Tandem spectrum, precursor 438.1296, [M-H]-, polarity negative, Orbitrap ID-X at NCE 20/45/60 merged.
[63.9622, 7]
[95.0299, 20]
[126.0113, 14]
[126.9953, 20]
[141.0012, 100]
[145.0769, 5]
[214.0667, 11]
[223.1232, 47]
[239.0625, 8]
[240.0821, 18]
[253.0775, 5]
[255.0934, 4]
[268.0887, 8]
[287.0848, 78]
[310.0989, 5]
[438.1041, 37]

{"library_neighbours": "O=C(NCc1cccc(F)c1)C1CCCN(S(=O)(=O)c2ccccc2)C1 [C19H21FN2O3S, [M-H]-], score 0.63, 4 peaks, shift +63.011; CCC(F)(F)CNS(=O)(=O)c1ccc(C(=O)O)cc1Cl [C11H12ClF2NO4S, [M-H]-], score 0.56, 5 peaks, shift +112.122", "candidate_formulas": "C23H22FN3O3S (+0.7 ppm), C23H20ClF2N5 (-1.5 ppm), C15H32ClFNO6PS (+1.9 ppm), C11H31ClN7O3PS2 (+2.9 ppm), C12H30N3O10PS (-4.7 ppm); 117 CHNOPSFCl formulas within 5 ppm", "formula": "C23H22FN3O3S", "fragments": "268.0887 C15H11FN3O-; 255.0934 C15H12FN2O-; 239.0625 C14H8FN2O-; 223.1232 C15H15N2-; 145.0769 C9H9N2-; 141.0012 C6H5O2S-; 95.0299 C6H4F-; 63.9622 O2S-", "smiles": "O=C(NCc1ccc(F)cc1)Nc1ccc2c(c1)N(S(=O)(=O)c1ccccc1)CCC2"}
